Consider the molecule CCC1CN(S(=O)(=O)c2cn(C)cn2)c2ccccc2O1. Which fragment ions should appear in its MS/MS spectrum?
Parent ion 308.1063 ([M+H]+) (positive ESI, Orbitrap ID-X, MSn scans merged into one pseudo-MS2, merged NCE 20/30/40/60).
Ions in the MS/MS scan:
peaks:
- [53.0386, 0.05]
- [55.0541, 0.02]
- [65.0385, 0.16]
- [80.0494, 0.21]
- [92.0494, 0.02]
- [93.0334, 0.04]
- [95.0491, 0.02]
- [103.0541, 0.10]
- [108.0442, 0.20]
- [109.0521, 0.08]
- [111.0440, 0.04]
- [120.0443, 0.47]
- [130.0651, 0.02]
- [131.0491, 0.10]
- [133.0521, 0.04]
- [134.0599, 0.03]
- [148.0756, 0.17]
- [163.0991, 1.00]
- [308.1065, 0.05]
